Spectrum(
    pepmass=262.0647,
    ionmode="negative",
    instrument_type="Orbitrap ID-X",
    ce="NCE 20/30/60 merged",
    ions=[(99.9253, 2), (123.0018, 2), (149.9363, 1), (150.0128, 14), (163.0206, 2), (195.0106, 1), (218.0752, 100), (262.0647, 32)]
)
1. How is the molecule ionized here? [M-H]-
2. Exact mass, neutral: 263.0728
3. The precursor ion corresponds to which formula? C12H12N3O2S-
4. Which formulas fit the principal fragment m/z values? 218.0752 C11H12N3S-, 150.0128 C6H4N3S-
5. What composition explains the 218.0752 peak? C11H12N3S-
6. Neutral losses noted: CO2 (carbon dioxide) to 218.0752
7. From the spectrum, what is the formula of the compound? C12H13N3O2S
8. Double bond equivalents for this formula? 8
9. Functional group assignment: carboxylic acid, piperidine, thiophene, pyrimidine
10. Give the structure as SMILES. O=C(O)C1CCCN(c2ncnc3sccc23)C1
